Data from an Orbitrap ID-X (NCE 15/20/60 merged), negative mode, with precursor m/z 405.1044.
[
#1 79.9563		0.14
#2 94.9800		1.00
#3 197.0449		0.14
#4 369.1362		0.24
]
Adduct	[M+Cl]-
Candidate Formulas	C20H22N2O3S (-0.3 ppm), C17H26ClF3OS (+1.4 ppm), C23H18F4 (+1.4 ppm), C11H22N4O10 (+3.8 ppm), C13H19FN8O2S (+3.9 ppm); 53 CHNOPSFCl formulas within 5 ppm
Formula	C20H22N2O3S
Smiles	Cc1ccc(N2C(=O)N(c3cccc(C)c3C)C3CS(=O)(=O)CC32)cc1
